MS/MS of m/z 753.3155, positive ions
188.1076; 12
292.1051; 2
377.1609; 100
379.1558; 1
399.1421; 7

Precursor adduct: [2M+H]+. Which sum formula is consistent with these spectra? C21H20N4O3. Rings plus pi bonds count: 14. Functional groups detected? amide; lactam; benzene ring. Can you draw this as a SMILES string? O=C(NCc1cccc(CN2CCCC2=O)c1)c1n[nH]c2ccccc2c1=O. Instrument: Bruker timsTOF Pro 2. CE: 40 eV. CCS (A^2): 264.2.
